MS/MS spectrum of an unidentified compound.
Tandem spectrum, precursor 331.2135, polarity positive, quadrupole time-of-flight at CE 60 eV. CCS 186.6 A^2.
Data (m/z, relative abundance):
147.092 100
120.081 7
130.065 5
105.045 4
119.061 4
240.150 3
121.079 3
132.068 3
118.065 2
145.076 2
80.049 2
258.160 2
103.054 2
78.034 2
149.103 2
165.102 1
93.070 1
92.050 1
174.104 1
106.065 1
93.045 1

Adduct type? [M+H]+
Neutral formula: C18H26N4O2
SMILES: CCNC(=O)C1(NC(=O)c2cc(N3CCCC3)ccn2)CCCC1
